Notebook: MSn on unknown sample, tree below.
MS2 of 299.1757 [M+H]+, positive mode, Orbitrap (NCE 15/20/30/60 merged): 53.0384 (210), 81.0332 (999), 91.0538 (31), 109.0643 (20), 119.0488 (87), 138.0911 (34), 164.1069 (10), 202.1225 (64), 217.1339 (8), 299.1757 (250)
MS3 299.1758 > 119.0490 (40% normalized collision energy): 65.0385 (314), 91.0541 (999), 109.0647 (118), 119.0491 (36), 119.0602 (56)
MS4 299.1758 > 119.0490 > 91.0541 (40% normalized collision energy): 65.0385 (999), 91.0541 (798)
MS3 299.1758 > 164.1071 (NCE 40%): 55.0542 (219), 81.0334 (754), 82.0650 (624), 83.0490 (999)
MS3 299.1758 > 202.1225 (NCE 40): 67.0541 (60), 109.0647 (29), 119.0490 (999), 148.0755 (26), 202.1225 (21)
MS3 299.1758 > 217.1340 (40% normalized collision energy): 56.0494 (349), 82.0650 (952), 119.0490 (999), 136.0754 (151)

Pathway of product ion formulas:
C18H23N2O2+ -(C10H16N2O)-> C8H7O+ -(CO)-> C7H7+
C18H23N2O2+ -(C8H9NO)-> C10H14NO+
C18H23N2O2+ -(C5H7NO)-> C13H16NO+
C18H23N2O2+ -(C5H6O)-> C13H17N2O+
Assigned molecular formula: C18H22N2O2. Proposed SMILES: Cc1ccc(C(=O)N2CCC(NCc3ccco3)CC2)cc1.
